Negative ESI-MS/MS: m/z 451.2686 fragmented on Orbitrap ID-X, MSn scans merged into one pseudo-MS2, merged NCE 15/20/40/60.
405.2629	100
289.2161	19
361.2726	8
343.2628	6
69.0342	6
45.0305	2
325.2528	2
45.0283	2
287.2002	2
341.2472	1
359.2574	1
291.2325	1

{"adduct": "[M+HCOO]-", "formula": "C24H38O5", "precursor_ion": "C25H39O7-", "fragments": "405.2629 C24H37O5-; 361.2726 C23H37O3-; 343.2628 C23H35O2-; 289.2161 C19H29O2-; 69.0342 C4H5O-", "neutral_losses": "CH2O2 (formic acid from the adduct) to 405.2629", "class": "Steroids and steroid derivatives / Bile acids, alcohols and derivatives", "np_class": "Terpenoids / Steroids", "smiles": "C1CC(=O)CC2CC(O)C3C(CC(O)C4(C)C(C(C)CCC(=O)O)CCC34)C12C", "name": "7 alpha,12alpha-Dihydroxy-3-ketocholanic acid", "reported_from": "Pimelobacter simplex"}
